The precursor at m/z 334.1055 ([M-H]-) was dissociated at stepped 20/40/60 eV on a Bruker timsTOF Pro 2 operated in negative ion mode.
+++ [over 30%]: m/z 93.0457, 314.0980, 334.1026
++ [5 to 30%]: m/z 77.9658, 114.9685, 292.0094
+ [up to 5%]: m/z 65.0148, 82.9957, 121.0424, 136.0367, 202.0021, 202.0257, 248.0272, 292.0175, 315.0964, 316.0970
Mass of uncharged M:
335.1115
Which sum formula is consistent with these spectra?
C13H19F2N3O3S
Assign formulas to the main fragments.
314.0980 C13H17FN3O3S-; 202.0257 C7H6F2N3S-; 93.0457 C5H5N2-; 77.9658 NO2S-; 65.0148 C3HN2-
Structure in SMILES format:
O=S(=O)(NCC1CCCCC1(F)F)c1cnn2c1OCCC2
